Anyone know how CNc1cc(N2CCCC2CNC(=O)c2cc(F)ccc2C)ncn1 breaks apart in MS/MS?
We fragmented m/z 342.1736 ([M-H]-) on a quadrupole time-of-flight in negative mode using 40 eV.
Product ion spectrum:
**over 30%** 109.046 [C7H6F-]; 123.067 [C5H7N4-]; 152.051
**5 to 30%** 108.045 [C6H6NO-]; 135.067 [C6H7N4-]; 189.115 [C10H13N4-]; 218.098
**up to 5%** 89.040 [C7H5-]
CCS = 183.5
